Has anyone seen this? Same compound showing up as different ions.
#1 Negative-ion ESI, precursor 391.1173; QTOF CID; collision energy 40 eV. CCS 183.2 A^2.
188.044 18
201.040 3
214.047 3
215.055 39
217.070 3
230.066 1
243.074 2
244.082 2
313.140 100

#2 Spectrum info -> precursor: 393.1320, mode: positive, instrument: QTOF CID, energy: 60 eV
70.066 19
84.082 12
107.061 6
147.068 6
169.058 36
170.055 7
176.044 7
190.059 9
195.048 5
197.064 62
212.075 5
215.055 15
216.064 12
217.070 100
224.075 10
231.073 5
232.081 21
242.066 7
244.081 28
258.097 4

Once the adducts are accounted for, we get 392.1246 from 391.1173 as [M-H]-; 392.1247 from 393.1320 as [M+H]+.
What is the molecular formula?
C14H19F3N6O2S
Major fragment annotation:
from the [M-H]- precursor, 313.140 C13H16F3N6-; 215.055 C8H6F3N4-
Deduced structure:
Cc1c(NCC2CCCN2S(C)(=O)=O)nn2c(C(F)(F)F)nnc2c1C
